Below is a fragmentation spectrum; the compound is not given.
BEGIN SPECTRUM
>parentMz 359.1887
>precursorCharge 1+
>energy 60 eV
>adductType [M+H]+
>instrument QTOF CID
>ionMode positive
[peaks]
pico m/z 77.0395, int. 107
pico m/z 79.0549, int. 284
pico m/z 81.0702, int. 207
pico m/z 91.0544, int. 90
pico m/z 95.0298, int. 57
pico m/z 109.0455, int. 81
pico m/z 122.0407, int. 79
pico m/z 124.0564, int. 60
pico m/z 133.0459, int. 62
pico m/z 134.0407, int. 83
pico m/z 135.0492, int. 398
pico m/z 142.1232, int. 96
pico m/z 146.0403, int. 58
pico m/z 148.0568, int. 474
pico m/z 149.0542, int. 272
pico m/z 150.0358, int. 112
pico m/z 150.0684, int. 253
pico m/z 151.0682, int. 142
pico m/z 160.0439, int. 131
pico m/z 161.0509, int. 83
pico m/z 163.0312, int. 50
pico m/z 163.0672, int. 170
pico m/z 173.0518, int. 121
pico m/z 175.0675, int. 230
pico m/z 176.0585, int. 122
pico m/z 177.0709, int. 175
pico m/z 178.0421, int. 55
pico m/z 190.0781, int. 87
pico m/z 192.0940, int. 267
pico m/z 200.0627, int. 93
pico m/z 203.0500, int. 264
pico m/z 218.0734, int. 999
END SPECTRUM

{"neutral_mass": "358.1805", "fragments": "218.0734 C11H9FN3O+; 192.0940 C10H11FN3+; 175.0675 C10H8FN2+; 163.0672 C9H8FN2+; 81.0702 C6H9+", "formula": "C19H23FN4O2", "smiles": "Cn1nc(NC(=O)N2CC3(CCC3)CC2CO)cc1-c1ccc(F)cc1"}
